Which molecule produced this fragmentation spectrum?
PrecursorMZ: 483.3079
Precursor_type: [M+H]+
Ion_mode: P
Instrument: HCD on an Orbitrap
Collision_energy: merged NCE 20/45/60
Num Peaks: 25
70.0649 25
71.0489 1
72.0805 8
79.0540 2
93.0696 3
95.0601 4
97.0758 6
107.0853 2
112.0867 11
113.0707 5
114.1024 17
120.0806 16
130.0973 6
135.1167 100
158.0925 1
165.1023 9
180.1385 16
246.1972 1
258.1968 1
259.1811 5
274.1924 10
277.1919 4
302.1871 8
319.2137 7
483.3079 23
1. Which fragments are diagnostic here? 120.0806 = phenylalanine immonium
2. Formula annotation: C26H38N6O3
3. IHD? 11
4. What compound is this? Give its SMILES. O=C(NC(Cc1ccccc1)C(N)=O)C(CCCN=C(N)N)NC(=O)C12CC3CC(CC(C3)C1)C2
